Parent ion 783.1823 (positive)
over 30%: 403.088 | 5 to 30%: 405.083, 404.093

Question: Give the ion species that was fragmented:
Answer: [2M+Na]+
Question: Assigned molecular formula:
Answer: C16H20N4O3S2
Question: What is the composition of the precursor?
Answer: C32H40N8NaO6S4+
Question: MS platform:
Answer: Bruker timsTOF Pro 2
Question: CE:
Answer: 20 eV
Question: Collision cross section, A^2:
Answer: 283.7
